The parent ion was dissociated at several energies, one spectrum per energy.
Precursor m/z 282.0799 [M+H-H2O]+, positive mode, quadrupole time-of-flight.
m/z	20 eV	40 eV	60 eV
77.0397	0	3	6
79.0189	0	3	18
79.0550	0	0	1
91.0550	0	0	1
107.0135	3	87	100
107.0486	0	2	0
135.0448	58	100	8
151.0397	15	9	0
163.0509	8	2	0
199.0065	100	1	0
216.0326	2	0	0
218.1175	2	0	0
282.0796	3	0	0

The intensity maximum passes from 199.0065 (C8H7O4S+) at low energy to 107.0135 (C6H3O2+) at high energy.
FRAGMENTS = 199.0065 C8H7O4S+; 135.0448 C8H7O2+; 107.0135 C6H3O2+; 79.0189 C5H3O+
FORMULA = C13H17NO5S
SMILES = O=S(=O)(NCC1(O)CCC1)c1ccc2c(c1)OCCO2
NAME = N-[(1-hydroxycyclobutyl)methyl]-2,3-dihydro-1,4-benzodioxine-6-sulfonamide
